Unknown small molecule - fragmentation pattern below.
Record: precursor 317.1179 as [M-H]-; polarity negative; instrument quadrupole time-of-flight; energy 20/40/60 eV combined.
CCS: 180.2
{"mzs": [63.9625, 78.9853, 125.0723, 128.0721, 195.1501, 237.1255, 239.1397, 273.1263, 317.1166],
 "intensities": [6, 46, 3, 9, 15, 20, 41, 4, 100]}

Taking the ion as [M-H]-, the neutral mass is 317.1179 + 1.0073 = 318.1252 Da.
58 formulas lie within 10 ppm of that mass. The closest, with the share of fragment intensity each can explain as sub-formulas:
C13H22N2O5S +0.7 ppm, 100%
C12H20FN4O3P -1.7 ppm, 96%
C10H23FN2O6S -2.9 ppm, 98%
C8H23ClN6O3S +3.4 ppm, 98%
C11H19FN6O2S -7.1 ppm, 97%
Parsimony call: C13H22N2O5S (+0.7 ppm, RDBE 4) beats C10H23FN2O6S, which covers the fragments equally but needs more heteroatom kinds.
Working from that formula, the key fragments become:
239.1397 C12H19N2O3-, loss of CH2O2S
237.1255 C12H17N2O3-, loss of CH4O2S
195.1501 C11H19N2O-, loss of C2H2O4S
128.0721 C6H10NO2-, loss of C7H11NO3S
78.9853 CH3O2S-, loss of C12H18N2O3
Structural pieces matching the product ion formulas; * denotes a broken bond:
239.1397 *N1CCCCC1C(=O)N1CCCC(C(=O)O)C1
237.1255 *N1CCCCC1C(=O)N1CCCC(C(=O)O)C1
195.1501 *C1CCCN(C(=O)C2CCCCN2*)C1
128.0721 *N1CCCC(C(=O)O)C1
Output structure CS(=O)(=O)N1CCCCC1C(=O)N1CCCC(C(=O)O)C1, formula C13H22N2O5S.
